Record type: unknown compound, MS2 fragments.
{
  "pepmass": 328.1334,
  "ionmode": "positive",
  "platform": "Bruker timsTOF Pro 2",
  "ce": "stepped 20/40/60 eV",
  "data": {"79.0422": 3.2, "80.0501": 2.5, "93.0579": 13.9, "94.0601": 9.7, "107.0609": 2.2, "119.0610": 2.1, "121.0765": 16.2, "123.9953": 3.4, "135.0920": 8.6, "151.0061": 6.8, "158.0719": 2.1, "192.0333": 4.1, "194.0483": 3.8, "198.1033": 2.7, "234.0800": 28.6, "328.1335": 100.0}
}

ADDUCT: [M+H]+
NEUTRAL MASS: 327.1251
FORMULA: C17H18ClN5
RDBE: 11
SMILES: Cc1nc(N2CCN(c3ccncc3)C(C)C2)c(Cl)cc1C#N
